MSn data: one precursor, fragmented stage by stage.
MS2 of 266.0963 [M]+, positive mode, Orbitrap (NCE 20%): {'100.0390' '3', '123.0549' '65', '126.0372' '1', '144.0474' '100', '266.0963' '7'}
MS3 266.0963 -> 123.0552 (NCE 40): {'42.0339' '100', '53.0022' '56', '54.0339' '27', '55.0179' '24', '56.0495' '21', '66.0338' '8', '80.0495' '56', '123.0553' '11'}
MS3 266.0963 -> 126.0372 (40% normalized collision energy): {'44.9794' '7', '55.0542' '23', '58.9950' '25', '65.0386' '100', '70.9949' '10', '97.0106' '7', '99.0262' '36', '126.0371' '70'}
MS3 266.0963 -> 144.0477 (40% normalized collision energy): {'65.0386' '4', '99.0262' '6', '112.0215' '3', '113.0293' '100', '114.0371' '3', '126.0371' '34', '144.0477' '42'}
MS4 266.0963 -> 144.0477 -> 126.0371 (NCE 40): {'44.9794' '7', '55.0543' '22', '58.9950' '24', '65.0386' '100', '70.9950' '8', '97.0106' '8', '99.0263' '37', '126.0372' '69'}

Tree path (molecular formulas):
C12H16N3O2S+ -(C6H9NOS)-> C6H7N2O+
C12H16N3O2S+ -(C6H8N2O2)-> C6H8NS+
C12H16N3O2S+ -(C6H6N2O)-> C6H10NOS+ -(H2O)-> C6H8NS+
- Chemical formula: C12H16N3O2S+
- Identify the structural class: Diazines / Pyrimidines and pyrimidine derivatives
- Propose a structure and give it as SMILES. OCCc1sc[n+](Cc2cnc(C)[nH]c2=O)c1C
- What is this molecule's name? Oxythiamine
